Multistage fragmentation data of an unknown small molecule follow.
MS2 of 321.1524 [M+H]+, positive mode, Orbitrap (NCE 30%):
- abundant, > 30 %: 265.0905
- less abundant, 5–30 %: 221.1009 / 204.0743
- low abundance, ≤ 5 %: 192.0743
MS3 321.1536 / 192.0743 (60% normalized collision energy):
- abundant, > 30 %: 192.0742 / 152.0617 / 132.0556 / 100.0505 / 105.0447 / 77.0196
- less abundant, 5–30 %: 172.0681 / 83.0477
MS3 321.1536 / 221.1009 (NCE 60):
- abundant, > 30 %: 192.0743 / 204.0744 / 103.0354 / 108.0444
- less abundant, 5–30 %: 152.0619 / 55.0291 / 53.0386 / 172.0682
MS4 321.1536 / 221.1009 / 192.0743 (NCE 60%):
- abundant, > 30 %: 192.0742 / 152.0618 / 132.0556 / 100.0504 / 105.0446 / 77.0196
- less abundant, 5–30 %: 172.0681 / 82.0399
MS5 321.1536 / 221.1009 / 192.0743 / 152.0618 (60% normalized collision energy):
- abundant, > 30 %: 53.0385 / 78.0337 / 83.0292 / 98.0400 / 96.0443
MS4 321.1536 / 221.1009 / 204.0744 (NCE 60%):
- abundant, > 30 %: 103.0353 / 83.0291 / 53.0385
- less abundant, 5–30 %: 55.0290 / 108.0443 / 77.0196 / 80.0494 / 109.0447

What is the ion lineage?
C13H20F3N4O2+, minus C6H11NO2 gives C7H9F3N3+
C13H20F3N4O2+, minus C5H8O2 gives C8H12F3N4+, minus CH3N gives C7H9F3N3+, minus F2H2 gives C7H7FN3+
C13H20F3N4O2+, minus C5H8O2 gives C8H12F3N4+, minus H3N gives C8H9F3N3+
{"formula": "C13H19F3N4O2", "smiles": "CC(C)(C)OC(=O)NCc1nnc2n1CC(C(F)(F)F)CC2"}
